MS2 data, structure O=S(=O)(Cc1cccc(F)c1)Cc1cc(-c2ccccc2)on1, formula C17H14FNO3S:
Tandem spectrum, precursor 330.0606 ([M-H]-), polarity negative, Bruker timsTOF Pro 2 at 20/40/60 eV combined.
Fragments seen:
strong (>30%): 109.046 [C7H6F-] 157.054 173.008 [C7H6FO2S-] 330.059 [C17H13FNO3S-]
medium (5-30%): 221.014
